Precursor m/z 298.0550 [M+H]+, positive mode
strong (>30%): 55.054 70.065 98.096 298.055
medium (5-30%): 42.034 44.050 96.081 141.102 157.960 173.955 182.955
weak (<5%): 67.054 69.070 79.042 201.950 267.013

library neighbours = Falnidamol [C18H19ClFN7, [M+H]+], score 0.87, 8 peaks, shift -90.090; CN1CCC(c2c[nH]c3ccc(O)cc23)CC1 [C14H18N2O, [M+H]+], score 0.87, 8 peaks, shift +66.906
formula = C12H16BrN3O
fragments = 182.955 C6H4BrN2+; 98.096 C6H12N+; 70.065 C4H8N+; 55.054 C4H7+; 44.050 C2H6N+
name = 3-Bromo-N-(1-methylpiperidin-4-yl)picolinamide
smiles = CN1CCC(NC(=O)c2ncccc2Br)CC1
instrument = Orbitrap ID-X, MSn scans merged into one pseudo-MS2
collision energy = stepped or merged NCE 20/30/40/45/60
